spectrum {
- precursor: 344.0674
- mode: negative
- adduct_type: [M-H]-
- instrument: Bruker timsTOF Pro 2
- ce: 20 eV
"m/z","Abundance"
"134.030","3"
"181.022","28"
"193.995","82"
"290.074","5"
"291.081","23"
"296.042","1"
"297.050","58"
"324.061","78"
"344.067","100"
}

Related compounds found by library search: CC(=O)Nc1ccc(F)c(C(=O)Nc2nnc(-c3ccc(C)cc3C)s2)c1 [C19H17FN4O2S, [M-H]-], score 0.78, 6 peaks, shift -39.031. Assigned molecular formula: C17H13F2N3OS. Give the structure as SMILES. Cc1ccc(-c2nnc(NC(=O)c3ccc(F)cc3F)s2)c(C)c1. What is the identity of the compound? N-[5-(2,4-dimethylphenyl)-1,3,4-thiadiazol-2-yl]-2,4-difluorobenzamide.
